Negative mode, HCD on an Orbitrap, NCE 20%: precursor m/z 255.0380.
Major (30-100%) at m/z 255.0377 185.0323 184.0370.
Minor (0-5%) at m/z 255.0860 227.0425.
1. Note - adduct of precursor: [M-H]-
2. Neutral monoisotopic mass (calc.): 256.0460
3. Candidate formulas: C6H8ClF3N6 (+0.7 ppm), C10H18Cl2OS (-1.0 ppm), C11H7F3N2O2 (-2.7 ppm), C12H11F2O2P (-4.7 ppm); 15 CHNOPSFCl formulas within 5 ppm
4. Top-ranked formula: C11H7F3N2O2
5. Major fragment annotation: 185.0323 C8H4F3N2-; 184.0370 C9H5F3N-
6. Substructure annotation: amide, ketone, nitrile, benzene ring, trifluoromethyl
7. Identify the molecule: N-[4-CYANO-3-(TRIFLUOROMETHYL)PHENYL]-2-OXOPROPANAMIDE
8. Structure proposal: c1(C#N)ccc(NC(=O)C(C)=O)cc1C(F)(F)F
